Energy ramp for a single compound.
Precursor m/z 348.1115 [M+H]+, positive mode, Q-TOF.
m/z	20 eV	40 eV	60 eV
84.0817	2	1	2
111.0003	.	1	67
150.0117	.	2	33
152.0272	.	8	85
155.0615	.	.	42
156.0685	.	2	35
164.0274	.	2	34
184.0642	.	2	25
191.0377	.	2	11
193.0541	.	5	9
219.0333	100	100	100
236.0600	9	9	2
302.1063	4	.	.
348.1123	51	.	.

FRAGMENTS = 219.0333 C11H8ClN2O+, 191.0377 C10H8ClN2+, 156.0685 C10H8N2+, 111.0003 C6H4Cl+
FORMULA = C17H18ClN3O3
SMILES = Cc1c(C(=O)NC(C)(C(=O)O)C2CC2)cnn1-c1cccc(Cl)c1
NAME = 2-{[1-(3-chlorophenyl)-5-methyl-1H-pyrazol-4-yl]formamido}-2-cyclopropylpropanoic acid
